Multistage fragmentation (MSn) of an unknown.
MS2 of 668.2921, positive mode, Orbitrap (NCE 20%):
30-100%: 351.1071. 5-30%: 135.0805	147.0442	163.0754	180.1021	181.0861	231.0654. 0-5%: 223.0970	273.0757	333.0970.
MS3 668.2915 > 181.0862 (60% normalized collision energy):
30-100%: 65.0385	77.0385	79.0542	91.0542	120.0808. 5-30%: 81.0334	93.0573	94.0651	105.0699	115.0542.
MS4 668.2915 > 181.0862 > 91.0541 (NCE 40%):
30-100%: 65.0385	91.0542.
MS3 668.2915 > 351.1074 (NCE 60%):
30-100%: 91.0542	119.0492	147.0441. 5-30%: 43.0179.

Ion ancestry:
C32H46NO14+ -(C22H33NO11)-> C10H13O3+ -(C3H6O3)-> C7H7+
C32H46NO14+ -(C15H27NO6)-> C17H19O8+
1. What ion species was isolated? [M+NH4]+
2. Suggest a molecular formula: C32H42O14
3. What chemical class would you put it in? Lipids and lipid-like molecules > Prenol lipids > Terpene glycosides
4. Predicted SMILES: CC(=O)OCC1(O)CCC2C(COC3OC(CO)C(O)C(O)C3OC(=O)C=Cc3ccc(O)cc3)=COC(OC(=O)CC(C)C)C21
